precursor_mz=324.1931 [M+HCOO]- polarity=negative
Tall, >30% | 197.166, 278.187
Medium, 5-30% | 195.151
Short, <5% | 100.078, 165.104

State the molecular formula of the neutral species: C15H25N3O2
Annotate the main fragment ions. 278.187 C15H24N3O2-; 197.166 C11H21N2O-; 195.151 C11H19N2O-; 165.104 C9H13N2O-; 100.078 C5H10NO-
Suggested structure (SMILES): C#CCNC(=O)N1CCCC(CNC(=O)C(C)(C)C)C1
Instrument: Bruker timsTOF Pro 2
Energy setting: stepped 20/40/60 eV
CCS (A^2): 180.6
